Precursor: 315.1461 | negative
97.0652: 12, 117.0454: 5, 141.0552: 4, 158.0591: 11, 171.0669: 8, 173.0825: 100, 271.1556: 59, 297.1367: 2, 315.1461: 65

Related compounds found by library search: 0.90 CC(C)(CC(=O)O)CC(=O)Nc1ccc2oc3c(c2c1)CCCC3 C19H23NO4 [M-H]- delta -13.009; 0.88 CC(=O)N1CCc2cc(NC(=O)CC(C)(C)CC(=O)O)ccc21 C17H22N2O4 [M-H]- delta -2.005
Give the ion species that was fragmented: [M-H]-
Formula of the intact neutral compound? C16H20N4O3
SMILES: Cn1cnnc1-c1cccc(NC(=O)CC(C)(C)CC(=O)O)c1
MS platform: Orbitrap ID-X
Energy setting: NCE 20/45/60 merged
